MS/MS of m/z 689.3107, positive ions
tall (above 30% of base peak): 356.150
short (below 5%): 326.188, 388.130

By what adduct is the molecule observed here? [2M+Na]+. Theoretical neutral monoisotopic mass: 333.1601. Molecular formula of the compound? C16H20FN5O2. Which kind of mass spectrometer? Bruker timsTOF Pro 2. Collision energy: 40 eV. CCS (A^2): 251.0.
